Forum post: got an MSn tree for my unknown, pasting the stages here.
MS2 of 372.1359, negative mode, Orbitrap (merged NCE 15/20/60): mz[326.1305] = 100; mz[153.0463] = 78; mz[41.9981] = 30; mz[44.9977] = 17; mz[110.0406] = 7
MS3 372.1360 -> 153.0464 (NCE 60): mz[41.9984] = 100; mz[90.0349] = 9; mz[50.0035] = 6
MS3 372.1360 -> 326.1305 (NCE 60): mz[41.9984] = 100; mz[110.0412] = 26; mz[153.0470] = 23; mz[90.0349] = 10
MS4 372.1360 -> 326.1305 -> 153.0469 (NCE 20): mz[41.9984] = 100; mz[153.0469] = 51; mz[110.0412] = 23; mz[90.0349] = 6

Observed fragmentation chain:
C19H19FN3O4- -(C12H13NO3)-> C7H6FN2O-
C19H19FN3O4- -(CH2O2)-> C18H17FN3O2- -(C11H11NO)-> C7H6FN2O-
{"adduct": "[M+HCOO]-", "formula": "C18H18FN3O2", "smiles": "NC(=O)c1cc(NC(=O)NC2(Cc3ccccc3)CC2)ccc1F"}
